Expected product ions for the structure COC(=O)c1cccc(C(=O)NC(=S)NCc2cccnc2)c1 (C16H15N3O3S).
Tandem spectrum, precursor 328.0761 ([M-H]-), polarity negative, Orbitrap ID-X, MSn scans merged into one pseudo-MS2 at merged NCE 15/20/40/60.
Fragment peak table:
**Tall [over 30%]** 41.9983 [CNO-],57.9756 [CNS-],149.0177 [C7H5N2S-],178.0506 [C9H8NO3-],269.0931
**Medium [5 to 30%]** 117.0459,158.0358,294.0883
